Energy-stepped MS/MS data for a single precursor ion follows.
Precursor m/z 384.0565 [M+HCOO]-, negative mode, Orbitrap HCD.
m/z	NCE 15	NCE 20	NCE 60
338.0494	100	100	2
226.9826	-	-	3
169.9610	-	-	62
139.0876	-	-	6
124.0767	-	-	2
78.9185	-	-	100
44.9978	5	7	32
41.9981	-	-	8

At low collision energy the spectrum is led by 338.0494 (C14H17BrN3O2-); at high energy, 78.9185 (Br-) takes over.
Determine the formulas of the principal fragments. 338.0494 C14H17BrN3O2-; 169.9610 C6H5BrN-; 78.9185 Br-
Write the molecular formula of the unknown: C14H18BrN3O2
Top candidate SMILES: NC(=O)C1CCN(CC(=O)Nc2ccc(Br)cc2)CC1
